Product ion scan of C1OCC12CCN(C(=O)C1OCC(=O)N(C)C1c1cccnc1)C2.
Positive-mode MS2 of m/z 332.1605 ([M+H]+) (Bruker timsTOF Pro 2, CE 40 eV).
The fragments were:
119.061/7.5% "C7H7N2+", 121.076/10.2% "C7H9N2+", 133.076/8.9% "C8H9N2+", 140.035/10.5% "C6H6NO3+", 148.040/8.3% "C8H6NO2+", 161.072/100.0% "C9H9N2O+", 173.072/5.9% "C10H9N2O+", 191.083/11.4% "C10H11N2O2+", 219.077/12.1% "C11H11N2O3+", 226.134/11.3% "C14H16N3+", 256.145/6.3% "C15H18N3O+", 332.162/11.9% "C17H22N3O4+"
CCS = 186.7
